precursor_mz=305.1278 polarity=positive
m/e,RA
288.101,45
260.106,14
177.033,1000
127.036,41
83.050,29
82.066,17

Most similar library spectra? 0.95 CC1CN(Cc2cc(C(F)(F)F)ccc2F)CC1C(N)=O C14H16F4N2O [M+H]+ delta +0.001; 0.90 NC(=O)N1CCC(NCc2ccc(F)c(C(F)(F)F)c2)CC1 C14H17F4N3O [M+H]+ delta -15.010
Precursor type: [M+H]+
Formulas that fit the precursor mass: C14H16F4N2O (+2.1 ppm), C11H18ClFN6O (-3.1 ppm), C13H21ClF4O (-3.9 ppm), C14H19F3N2S (-5.2 ppm), C13H22Cl2N4 (-5.4 ppm); 43 CHNOPSFCl formulas within 10 ppm
From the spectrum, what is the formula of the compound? C14H16F4N2O
Assign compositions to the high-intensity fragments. 288.101 C14H14F4NO+, 177.033 C8H5F4+, 127.036 C7H5F2+
Please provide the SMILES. CC1CN(Cc2ccc(F)c(C(F)(F)F)c2)CC1C(N)=O
Instrument: Bruker timsTOF Pro 2
Energy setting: 40 eV
CCS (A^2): 167.2
